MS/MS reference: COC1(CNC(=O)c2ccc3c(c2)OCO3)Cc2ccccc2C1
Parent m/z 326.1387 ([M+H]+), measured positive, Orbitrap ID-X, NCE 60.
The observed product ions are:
128.0616	9
129.0694	100
149.0229	60
